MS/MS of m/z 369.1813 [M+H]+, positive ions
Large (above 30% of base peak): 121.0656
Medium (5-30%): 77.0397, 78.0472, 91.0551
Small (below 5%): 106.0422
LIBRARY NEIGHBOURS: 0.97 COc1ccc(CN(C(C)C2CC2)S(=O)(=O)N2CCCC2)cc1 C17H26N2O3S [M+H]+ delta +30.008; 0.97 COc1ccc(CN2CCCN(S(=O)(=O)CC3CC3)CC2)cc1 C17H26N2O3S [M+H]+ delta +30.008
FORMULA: C21H24N2O4
FRAGMENTS: 121.0656 C8H9O+, 91.0551 C7H7+, 78.0472 C6H6+, 77.0397 C6H5+
GROUPS: carboxylic acid, amide, methoxy, tertiary amine, benzene ring
SMILES: COc1ccc(CN2CCCN(C(=O)c3cccc(C(=O)O)c3)CC2)cc1
INSTRUMENT: Bruker timsTOF Pro 2
COLLISION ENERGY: 60 eV
CCS: 187.4
